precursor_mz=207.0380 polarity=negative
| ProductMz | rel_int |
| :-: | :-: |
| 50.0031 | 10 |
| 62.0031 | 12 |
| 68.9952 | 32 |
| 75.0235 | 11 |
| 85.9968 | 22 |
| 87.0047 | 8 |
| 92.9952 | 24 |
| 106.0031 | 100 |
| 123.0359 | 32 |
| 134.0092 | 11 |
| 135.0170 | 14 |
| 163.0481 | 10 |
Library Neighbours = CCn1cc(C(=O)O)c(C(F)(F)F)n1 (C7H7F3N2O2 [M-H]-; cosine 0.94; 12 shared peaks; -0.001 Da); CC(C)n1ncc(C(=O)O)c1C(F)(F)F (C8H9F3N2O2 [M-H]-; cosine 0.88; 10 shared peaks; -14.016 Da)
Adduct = [M-H]-
Formula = C7H7F3N2O2
Fragments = 135.0170 C4H2F3N2-, 123.0359 C6H4FN2-, 68.9952 CF3-
Rdbe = 4
Smiles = CCn1ncc(C(=O)O)c1C(F)(F)F
Name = 1-ethyl-5-(trifluoromethyl)-1H-pyrazole-4-carboxylic acid
Instrument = Orbitrap ID-X
Collision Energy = NCE 60%
